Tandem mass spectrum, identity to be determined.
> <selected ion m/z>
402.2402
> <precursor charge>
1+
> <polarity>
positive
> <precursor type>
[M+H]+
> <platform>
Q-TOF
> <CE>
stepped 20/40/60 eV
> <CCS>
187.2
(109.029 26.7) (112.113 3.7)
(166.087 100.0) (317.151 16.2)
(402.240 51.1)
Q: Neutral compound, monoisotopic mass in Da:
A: 401.2315
Q: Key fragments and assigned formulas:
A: 317.151 C17H21N2O4+, 166.087 C9H12NO2+, 109.029 C6H5O2+
Q: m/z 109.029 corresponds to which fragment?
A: C6H5O2+
Q: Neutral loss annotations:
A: C5H11N (piperidine) to 317.151
Q: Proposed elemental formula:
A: C22H31N3O4
Q: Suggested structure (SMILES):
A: Cc1occc1C(=O)N(C)CCN(CCN1CCCCC1)C(=O)c1ccoc1C
